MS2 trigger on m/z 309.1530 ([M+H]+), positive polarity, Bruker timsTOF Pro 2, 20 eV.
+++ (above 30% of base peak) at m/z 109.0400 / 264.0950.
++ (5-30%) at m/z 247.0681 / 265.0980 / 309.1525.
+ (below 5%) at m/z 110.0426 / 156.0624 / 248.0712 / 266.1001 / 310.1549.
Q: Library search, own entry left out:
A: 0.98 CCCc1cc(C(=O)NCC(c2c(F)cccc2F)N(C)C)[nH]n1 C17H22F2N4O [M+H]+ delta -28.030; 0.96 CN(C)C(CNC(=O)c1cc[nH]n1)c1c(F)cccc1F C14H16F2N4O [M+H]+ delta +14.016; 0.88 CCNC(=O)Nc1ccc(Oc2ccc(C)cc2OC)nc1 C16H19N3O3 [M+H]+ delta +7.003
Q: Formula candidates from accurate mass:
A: C17H22ClFN2 (+0.5 ppm), C13H23F2N2O2P (-2.6 ppm), C15H18F2N4O (+2.8 ppm); 27 CHNOPSFCl formulas within 10 ppm
Q: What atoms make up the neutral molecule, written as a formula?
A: C15H18F2N4O
Q: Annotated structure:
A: Cc1cc(C(=O)NCC(c2c(F)cccc2F)N(C)C)[nH]n1
Q: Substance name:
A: N-[2-(2,6-difluorophenyl)-2-(dimethylamino)ethyl]-3-methyl-1H-pyrazole-5-carboxamide
